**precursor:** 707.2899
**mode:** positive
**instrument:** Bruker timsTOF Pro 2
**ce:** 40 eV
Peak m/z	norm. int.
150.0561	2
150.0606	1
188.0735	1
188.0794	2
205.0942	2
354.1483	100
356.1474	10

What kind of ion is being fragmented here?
[2M+H]+
Identify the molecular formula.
C16H23N3O4S
Fragmentation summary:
354.1483 C16H24N3O4S+
Top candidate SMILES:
CCc1cc(C(=O)NC2C3CC2N(CCS(C)(=O)=O)C3)cc(=O)[nH]1
